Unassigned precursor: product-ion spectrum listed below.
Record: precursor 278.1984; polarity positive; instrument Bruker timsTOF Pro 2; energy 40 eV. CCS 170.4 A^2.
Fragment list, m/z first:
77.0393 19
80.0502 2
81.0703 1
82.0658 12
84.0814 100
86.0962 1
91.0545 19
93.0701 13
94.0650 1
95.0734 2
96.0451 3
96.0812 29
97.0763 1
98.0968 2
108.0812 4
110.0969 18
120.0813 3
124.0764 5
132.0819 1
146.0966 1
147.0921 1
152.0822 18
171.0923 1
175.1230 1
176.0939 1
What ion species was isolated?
[M+H]+
Monoisotopic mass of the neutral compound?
277.1903
Annotate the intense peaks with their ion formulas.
110.0969 C7H12N+; 96.0812 C6H10N+; 91.0545 C7H7+; 84.0814 C5H10N+; 77.0393 C6H5+
Which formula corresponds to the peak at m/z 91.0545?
C7H7+
Mass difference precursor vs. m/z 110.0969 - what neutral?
C7H12N4O
Candidate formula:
C14H23N5O
Structure, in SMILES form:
CCc1c(C(=O)NC2CC(N)C23CCC3)nnn1CC
Compound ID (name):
N-{3-aminospiro[3.3]heptan-1-yl}-1,5-diethyl-1H-1,2,3-triazole-4-carboxamide
